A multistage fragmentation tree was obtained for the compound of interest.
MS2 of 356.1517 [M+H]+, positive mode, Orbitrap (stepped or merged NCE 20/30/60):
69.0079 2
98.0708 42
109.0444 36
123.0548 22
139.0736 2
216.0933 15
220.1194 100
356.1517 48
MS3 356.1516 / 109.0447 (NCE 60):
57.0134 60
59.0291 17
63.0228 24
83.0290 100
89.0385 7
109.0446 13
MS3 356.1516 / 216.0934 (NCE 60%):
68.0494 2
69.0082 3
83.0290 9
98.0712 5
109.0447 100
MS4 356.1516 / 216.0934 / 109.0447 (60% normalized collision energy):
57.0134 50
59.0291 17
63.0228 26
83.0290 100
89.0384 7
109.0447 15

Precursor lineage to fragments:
C18H19FN5O2+, minus C11H13N5O2 gives C7H6F+
C18H19FN5O2+, minus C6H8N2O2 gives C12H11FN3+, minus C5H5N3 gives C7H6F+
Candidate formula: C18H18FN5O2. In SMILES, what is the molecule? Cc1cc(NC(=O)Cc2ccc(F)cc2)n(-c2nc(=O)c(C)c(C)[nH]2)n1.
